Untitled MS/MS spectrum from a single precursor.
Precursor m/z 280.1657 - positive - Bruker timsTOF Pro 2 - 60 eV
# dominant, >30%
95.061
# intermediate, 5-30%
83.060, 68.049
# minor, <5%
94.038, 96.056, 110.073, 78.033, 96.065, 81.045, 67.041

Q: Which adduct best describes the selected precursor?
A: [M+H]+
Q: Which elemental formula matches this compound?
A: C14H21N3O3
Q: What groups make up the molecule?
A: carboxylic acid, amide, pyrazole
Q: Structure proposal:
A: C(NC(=O)C1CC1C(C)(C)C)(C(=O)O)c1ccnn1C
